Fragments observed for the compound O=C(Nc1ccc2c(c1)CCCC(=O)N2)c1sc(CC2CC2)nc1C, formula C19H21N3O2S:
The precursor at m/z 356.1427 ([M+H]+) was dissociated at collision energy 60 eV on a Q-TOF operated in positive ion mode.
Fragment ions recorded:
MID (5-30%) | 204.048, 147.056 [C8H7N2O+], 140.017 [C6H6NOS+], 139.046 [C7H9NS+], 138.038 [C7H8NS+], 132.069 [C8H8N2+], 130.066 [C9H8N+], 121.077 [C7H9N2+], 117.058 [C8H7N+], 85.011, 72.004, 70.996
HIGH (30-100%) | 147.093 [C9H11N2+], 132.082 [C9H10N+], 113.030 [C5H7NS+], 112.023 [C5H6NS+]
